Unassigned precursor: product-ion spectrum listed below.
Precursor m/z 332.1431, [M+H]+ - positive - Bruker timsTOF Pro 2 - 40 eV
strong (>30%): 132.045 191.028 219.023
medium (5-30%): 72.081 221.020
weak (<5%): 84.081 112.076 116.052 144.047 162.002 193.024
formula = C17H21N3O2S
smiles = C1CCN(C(=O)CSc2nc3ccccc3c(=O)n2C(C)C)C1
